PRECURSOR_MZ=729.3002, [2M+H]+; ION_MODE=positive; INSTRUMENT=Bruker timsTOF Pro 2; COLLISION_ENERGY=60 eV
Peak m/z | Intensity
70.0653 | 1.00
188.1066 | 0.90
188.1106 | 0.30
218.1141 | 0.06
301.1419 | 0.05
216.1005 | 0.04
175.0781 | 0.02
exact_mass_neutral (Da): 364.1457. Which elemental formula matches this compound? C18H24N2O4S. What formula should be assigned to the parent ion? C36H49N4O8S2+. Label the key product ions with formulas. 188.1106 C9H18NOS+, 188.1066 C12H14NO+, 70.0653 C4H8N+. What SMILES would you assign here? CN(C(=O)C1CCCN1C(=O)Cc1ccccc1)C1CCS(=O)(=O)C1.
